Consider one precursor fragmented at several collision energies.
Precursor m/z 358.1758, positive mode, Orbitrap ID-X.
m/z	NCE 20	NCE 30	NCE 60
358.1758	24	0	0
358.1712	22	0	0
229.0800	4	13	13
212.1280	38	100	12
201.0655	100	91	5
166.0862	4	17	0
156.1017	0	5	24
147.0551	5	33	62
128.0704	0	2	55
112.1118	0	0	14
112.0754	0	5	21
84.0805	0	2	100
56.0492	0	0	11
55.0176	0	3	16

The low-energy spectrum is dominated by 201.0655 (C11H9N2O2+), the high-energy spectrum by 84.0805 (C5H10N+).
{"adduct": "[M+H]+", "fragments": "212.1280 C11H18NO3+, 201.0655 C11H9N2O2+, 166.0862 C9H12NO2+, 156.1017 C8H14NO2+, 147.0551 C8H7N2O+, 128.0704 C6H10NO2+, 112.1118 C7H14N+, 112.0754 C6H10NO+", "formula": "C19H23N3O4", "name": "ethyl 1-(3-(4-oxoquinazolin-3(4H)-yl)propanoyl)piperidine-3-carboxylate", "smiles": "CCOC(=O)C1CCCN(C(=O)CCn2cnc3ccccc3c2=O)C1"}
